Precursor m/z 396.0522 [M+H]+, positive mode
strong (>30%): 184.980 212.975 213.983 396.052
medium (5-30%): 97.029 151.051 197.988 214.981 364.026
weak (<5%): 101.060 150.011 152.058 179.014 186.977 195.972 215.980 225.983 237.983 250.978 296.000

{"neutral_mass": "395.0440", "formula": "C17H15Cl2N3O4", "rdbe": "11", "name": "7,8-dichloro-3-{[5-(3-methoxyoxolan-3-yl)-1,3,4-oxadiazol-2-yl]methoxy}quinoline", "smiles": "COC1(c2nnc(COc3cnc4c(Cl)c(Cl)ccc4c3)o2)CCOC1", "instrument": "Bruker timsTOF Pro 2", "collision_energy": "stepped 20/40/60 eV", "ccs": "184.5"}
